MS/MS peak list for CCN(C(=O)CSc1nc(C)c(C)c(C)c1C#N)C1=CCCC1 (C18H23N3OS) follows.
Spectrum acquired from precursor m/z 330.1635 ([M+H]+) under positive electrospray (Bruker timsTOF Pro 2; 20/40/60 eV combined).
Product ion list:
strong (>30%): 191.0644 [C10H11N2S+] 219.0593 [C11H11N2OS+]
medium (5-30%): 112.1126 [C7H14N+] 145.0766 [C9H9N2+] 118.0656 [C8H8N+] 147.0921 [C9H11N2+] 193.0613 330.1637 [C18H24N3OS+] 91.0545 [C7H7+]
weak (<5%): 116.0500 [C8H6N+] 221.0562 164.0534 [C9H10NS+]
